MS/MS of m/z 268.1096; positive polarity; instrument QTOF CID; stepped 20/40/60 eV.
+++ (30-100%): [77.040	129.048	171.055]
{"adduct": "[M+H-H2O]+", "formula": "C15H15N3O3", "smiles": "O=C(NC1CC(C(=O)O)C1)c1cnn(-c2ccccc2)c1"}
